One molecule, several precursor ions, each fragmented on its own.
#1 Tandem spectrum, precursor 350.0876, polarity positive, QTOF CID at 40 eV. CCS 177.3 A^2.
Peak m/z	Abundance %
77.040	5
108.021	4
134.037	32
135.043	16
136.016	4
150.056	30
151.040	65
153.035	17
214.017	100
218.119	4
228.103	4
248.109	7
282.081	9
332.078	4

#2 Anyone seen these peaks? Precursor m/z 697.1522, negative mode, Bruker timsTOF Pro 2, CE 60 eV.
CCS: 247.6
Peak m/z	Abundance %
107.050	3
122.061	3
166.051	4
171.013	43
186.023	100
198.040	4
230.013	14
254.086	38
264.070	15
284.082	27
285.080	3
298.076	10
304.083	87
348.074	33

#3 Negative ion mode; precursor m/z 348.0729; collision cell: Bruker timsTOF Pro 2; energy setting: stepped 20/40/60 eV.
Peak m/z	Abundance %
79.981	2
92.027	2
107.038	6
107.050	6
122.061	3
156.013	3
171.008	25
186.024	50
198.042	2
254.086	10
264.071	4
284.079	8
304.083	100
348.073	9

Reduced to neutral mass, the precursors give 349.0803 from 350.0876 as [M+H]+, 349.0797 from 697.1522 as [2M-H]-, 349.0802 from 348.0729 as [M-H]-.
1. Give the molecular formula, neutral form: C14H17F2NO5S
2. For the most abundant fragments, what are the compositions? from the [M-H]- precursor, 304.083 C13H16F2NO3S-, 254.086 C12H16NO3S-, 186.024 C7H8NO3S-, 107.050 C7H7O-
3. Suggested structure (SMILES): C(NS(=O)(=O)c1ccc(C(=O)O)c(OC)c1)C1C(C)(C)C1(F)F
4. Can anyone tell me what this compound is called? 4-{[(2,2-difluoro-3,3-dimethylcyclopropyl)methyl]sulfamoyl}-2-methoxybenzoic acid
